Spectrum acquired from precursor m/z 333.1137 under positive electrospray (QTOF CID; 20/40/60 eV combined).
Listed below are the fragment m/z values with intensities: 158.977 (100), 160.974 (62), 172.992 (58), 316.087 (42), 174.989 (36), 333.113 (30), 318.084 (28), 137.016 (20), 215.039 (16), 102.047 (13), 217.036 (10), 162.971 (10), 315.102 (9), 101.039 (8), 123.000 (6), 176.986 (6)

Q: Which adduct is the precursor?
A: [M+H]+
Q: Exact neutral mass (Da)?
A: 332.1058
Q: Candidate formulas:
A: C11H17FN6O3S (-0.8 ppm), C15H22Cl2N2O2 (+1.8 ppm), C19H13FN4O (-2.8 ppm); 82 CHNOPSFCl formulas within 10 ppm
Q: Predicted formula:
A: C15H22Cl2N2O2
Q: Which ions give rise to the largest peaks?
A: 316.087 C15H20Cl2NO2+, 315.102 C15H21Cl2N2O+, 215.039 C11H13Cl2+
Q: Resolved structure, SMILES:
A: CCC(CC)(C(=O)NCC(O)CN)c1ccc(Cl)c(Cl)c1
Q: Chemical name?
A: N-(3-amino-2-hydroxypropyl)-2-(3,4-dichlorophenyl)-2-ethylbutanamide
